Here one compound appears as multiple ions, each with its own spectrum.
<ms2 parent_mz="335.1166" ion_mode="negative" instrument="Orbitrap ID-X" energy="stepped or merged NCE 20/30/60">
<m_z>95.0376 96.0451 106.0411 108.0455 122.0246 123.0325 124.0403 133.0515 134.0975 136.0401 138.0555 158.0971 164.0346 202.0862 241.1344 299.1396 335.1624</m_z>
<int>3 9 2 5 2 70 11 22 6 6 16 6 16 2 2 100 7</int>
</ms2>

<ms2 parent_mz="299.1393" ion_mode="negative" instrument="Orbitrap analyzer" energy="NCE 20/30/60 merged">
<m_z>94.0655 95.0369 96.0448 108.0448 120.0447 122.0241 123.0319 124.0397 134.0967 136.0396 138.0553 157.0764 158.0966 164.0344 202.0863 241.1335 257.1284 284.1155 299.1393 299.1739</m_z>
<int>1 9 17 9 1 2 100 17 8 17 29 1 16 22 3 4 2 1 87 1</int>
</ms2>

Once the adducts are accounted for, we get 300.1472 from 335.1166 as [M+Cl]-, 300.1466 from 299.1393 as [M-H]-.
{"formula": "C17H20N2O3", "fragments": "from the [M+Cl]- precursor, 299.1396 C17H19N2O3-; 164.0346 C8H6NO3-; 138.0555 C7H8NO2-; 124.0403 C6H6NO2-; 96.0451 C5H6NO-", "smiles": "Cc1[nH]ccc(=O)c1OCC(=O)Nc1ccc(C(C)C)cc1"}
